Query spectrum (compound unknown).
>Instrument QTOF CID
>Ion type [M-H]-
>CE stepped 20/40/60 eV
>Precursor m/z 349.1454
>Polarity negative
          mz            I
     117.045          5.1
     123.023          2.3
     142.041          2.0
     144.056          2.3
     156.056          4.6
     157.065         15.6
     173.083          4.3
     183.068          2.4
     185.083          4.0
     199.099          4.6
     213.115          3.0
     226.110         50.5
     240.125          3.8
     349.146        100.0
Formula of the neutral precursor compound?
C15H22N6O2S
Canonical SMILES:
CN(C)S(=O)(=O)N1CCN(Cc2nc(N)c3ccccc3n2)CC1
Substance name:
4-[(4-aminoquinazolin-2-yl)methyl]-N,N-dimethylpiperazine-1-sulfonamide
